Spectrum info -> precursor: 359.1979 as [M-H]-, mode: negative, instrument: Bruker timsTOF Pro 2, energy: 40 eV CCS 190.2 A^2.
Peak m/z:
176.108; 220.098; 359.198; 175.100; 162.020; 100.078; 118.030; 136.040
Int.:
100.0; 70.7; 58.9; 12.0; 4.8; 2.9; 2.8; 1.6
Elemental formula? C20H28N2O4. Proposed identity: 2-(2-oxoazepan-1-yl)ethyl 3-(2,2-dimethylpropanamido)benzoate. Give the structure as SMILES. CC(C)(C)C(=O)Nc1cccc(C(=O)OCCN2CCCCCC2=O)c1.
